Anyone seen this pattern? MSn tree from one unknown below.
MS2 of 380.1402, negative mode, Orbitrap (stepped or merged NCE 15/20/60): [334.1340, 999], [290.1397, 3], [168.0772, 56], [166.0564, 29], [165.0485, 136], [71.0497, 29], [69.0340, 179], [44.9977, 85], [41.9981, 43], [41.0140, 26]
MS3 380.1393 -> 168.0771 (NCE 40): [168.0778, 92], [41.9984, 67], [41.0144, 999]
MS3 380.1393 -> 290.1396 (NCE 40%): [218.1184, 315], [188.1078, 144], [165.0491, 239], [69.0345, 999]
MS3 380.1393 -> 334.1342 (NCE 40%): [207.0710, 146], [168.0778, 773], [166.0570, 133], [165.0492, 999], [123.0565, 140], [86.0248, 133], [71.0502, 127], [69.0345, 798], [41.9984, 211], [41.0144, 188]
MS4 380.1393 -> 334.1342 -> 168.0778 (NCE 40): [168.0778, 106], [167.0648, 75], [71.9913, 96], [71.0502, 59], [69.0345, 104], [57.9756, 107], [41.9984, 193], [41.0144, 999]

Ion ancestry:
C16H22N5O4S- -(CH2O2)-> C15H20N5O2S-
{"adduct": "[M+HCOO]-", "formula": "C15H21N5O2S", "smiles": "NC(=O)C1(O)CCN(c2nn3cc(C4CCCC4)nc3s2)CC1"}
